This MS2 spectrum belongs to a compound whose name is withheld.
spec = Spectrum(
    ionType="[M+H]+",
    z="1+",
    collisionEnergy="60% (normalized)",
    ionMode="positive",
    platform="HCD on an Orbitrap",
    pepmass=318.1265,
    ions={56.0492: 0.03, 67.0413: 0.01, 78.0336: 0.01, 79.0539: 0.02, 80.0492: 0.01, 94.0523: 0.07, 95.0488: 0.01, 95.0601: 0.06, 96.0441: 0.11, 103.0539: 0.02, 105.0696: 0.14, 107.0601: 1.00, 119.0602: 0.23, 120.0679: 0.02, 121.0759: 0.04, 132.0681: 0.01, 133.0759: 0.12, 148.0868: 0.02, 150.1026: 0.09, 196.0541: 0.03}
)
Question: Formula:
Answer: C16H19N3O2S
Question: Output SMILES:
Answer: O=S(=O)(CCc1ccccc1)NC1CN(c2ccccn2)C1
